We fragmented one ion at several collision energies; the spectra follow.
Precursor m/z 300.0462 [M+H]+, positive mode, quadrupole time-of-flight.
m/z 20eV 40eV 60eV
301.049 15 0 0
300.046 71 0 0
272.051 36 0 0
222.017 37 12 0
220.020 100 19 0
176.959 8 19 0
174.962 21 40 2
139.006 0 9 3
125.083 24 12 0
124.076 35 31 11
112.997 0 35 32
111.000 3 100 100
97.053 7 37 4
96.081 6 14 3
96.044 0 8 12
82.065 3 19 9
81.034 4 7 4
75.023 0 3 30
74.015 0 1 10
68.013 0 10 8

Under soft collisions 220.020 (C8H11ClNO2S+) leads; under hard collisions 111.000 (C6H4Cl+) leads.
Fragment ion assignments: 272.051 C12H15ClNO2S+; 220.020 C8H11ClNO2S+; 174.962 C6H4ClO2S+; 125.083 C7H11NO+; 124.076 C7H10NO+; 111.000 C6H4Cl+; 97.053 C5H7NO+; 96.081 C6H10N+
Predicted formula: C13H14ClNO3S
SMILES: C#CCCC(=O)NCCS(=O)(=O)c1ccc(Cl)cc1
